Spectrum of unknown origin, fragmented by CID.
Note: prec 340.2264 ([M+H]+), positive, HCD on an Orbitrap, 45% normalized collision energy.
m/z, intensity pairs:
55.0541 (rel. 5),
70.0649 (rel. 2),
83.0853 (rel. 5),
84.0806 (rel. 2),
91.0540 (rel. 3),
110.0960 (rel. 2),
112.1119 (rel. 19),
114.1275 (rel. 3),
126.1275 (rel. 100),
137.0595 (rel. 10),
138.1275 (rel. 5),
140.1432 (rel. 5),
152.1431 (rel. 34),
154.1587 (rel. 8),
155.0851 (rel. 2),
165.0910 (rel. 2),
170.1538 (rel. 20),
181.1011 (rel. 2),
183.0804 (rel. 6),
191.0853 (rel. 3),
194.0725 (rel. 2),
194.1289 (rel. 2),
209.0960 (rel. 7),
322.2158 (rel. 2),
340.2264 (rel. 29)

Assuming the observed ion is [M+H]+, M is 340.2264 - 1.0073 = 339.2191 Da.
Considering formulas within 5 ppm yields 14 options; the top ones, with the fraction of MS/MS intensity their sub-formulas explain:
C12H27F2N7O2 -0.9 ppm, 84%
C22H29NO2 -2.1 ppm, 98%
C13H31FN5O2P -2.4 ppm, 92%
C15H26FN7O +2.5 ppm, 86%
Fragment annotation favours C22H29NO2, with a -2.1 ppm error and RDBE of 9.
Going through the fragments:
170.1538 C10H20NO+, loss of C12H10O
152.1431 C10H18N+, loss of C12H12O2
137.0595 C8H9O2+, loss of C14H21N
126.1275 C8H16N+, loss of C14H14O2
112.1119 C7H14N+, loss of C15H16O2
Substructure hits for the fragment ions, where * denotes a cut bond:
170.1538 *CC(O)CN1CC(C)CC(C)C1
152.1431 *CC(*)CN1CC(C)CC(C)C1
137.0595 *c1ccc(OCC(*)O)cc1
126.1275 *CN1CC(C)CC(C)C1
Structure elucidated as CC1CC(C)CN(CC(O)COc2ccc(-c3ccccc3)cc2)C1; its formula is C22H29NO2.
